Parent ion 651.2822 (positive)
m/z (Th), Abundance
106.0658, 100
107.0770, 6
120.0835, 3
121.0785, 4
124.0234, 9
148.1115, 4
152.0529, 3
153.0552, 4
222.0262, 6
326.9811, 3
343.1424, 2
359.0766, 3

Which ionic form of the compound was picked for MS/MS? [2M+H]+
Empirical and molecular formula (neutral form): C17H19N5S
Predicted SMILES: Cc1ccc(-n2nnnc2SCCCc2ccncc2)cc1C
MS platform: Bruker timsTOF Pro 2
Energy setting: 60 eV
